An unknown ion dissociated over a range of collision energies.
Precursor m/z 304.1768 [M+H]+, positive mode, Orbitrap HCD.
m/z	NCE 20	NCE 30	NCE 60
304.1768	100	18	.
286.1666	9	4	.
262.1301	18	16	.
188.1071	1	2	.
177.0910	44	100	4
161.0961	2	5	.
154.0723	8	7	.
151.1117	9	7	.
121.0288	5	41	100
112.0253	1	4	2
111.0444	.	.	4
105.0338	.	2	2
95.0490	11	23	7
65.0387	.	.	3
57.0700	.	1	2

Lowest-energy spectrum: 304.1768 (C15H22N5O2+) on top. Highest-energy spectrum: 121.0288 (C7H5O2+) on top.
Question: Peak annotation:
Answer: 262.1301 C12H16N5O2+, 177.0910 C11H13O2+, 121.0288 C7H5O2+, 95.0490 C6H7O+
Question: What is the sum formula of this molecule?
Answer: C15H21N5O2
Question: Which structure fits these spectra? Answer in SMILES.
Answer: CCCCOc1ccc(C(=O)Nc2nnn(CCC)n2)cc1
Question: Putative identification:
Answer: 4-butoxy-N-(2-propyl-2H-tetrazol-5-yl)benzamide
